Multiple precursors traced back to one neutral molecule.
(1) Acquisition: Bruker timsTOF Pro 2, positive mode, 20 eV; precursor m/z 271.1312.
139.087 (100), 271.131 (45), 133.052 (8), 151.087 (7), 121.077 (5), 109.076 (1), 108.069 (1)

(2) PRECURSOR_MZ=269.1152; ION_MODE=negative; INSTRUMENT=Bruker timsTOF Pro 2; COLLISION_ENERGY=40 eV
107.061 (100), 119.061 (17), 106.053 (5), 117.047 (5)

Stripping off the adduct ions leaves 270.1239 from 271.1312 as [M+H]+; 270.1225 from 269.1152 as [M-H]-.
Formula: C13H14N6O
Fragments: from the [M-H]- precursor, 119.061 C7H7N2-; 117.047 C7H5N2-; 107.061 C6H7N2-; 106.053 C6H6N2-
Smiles: N#Cc1nccnc1NCC1CCOC1c1ncc[nH]1
Name: 3-({[(2R,3S)-2-(1H-imidazol-2-yl)oxolan-3-yl]methyl}amino)pyrazine-2-carbonitrile
